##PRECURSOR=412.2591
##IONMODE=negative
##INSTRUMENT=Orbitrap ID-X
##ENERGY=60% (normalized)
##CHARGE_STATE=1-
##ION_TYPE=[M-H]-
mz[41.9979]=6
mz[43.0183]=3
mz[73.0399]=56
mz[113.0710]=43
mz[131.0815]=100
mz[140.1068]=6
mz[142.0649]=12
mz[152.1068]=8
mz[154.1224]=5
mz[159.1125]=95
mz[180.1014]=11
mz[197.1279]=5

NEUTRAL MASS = 413.2678
FORMULA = C24H35N3O3
FRAGMENTS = 197.1279 C10H17N2O2-, 180.1014 C10H14NO2-, 159.1125 C7H15N2O2-, 154.1224 C9H16NO-, 152.1068 C9H14NO-, 142.0649 C10H8N-, 140.1068 C8H14NO-, 41.9979 CNO-
DIAGNOSTIC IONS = 41.9979 = cyanate
CLASS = Carboxylic acids and derivatives / Amino acids, peptides, and analogues
SMILES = CCOCCCNC(=O)C(Cc1c[nH]c2ccccc12)NC(=O)C1CCC(C)CC1
NAME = N-(3-ETHOXYPROPYL)-3-(1H-INDOL-3-YL)-2-[(4-METHYLCYCLOHEXYL)FORMAMIDO]PROPANAMIDE
